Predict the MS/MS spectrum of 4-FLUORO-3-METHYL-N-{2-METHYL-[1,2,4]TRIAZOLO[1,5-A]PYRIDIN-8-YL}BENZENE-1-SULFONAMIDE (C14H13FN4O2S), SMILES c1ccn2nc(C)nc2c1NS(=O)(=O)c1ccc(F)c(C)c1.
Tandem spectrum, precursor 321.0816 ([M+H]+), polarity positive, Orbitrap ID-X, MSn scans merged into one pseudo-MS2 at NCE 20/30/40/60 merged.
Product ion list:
strong (>30%): 80.0367 148.0740 [C7H8N4+]
medium (5-30%): 52.0181 53.0259 107.0476 120.0554 [C6H6N3+] 147.0663 [C7H7N4+] 321.0814 [C14H14FN4O2S+]
